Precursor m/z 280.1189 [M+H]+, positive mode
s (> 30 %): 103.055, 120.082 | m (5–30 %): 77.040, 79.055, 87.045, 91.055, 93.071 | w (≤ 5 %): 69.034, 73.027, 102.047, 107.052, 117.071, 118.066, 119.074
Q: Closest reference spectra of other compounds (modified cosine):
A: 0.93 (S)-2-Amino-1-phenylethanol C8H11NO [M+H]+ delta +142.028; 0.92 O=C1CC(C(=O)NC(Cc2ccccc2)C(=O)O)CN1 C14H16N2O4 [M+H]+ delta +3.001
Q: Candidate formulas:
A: C7H15ClFN9 (-2.4 ppm), C10H13F4N5 (+3.3 ppm), C14H17NO5 (+3.4 ppm), C12H22FNOS2 (-3.8 ppm), C8H18N5O4P (+7.1 ppm); 20 CHNOPSFCl formulas within 10 ppm
Q: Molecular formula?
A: C14H17NO5
Q: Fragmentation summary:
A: 120.082 C8H10N+; 103.055 C8H7+; 77.040 C6H5+
Q: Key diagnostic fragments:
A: 120.082 = phenylalanine immonium; 91.055 = benzyl/tropylium; 77.040 = phenyl
Q: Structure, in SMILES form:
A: O=C(O)C(Cc1ccccc1)NC(=O)C1COCCO1
Q: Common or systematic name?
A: (2S)-2-[(1,4-dioxan-2-yl)formamido]-3-phenylpropanoic acid
Q: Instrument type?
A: Bruker timsTOF Pro 2
Q: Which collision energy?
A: 60 eV
Q: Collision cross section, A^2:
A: 159.4
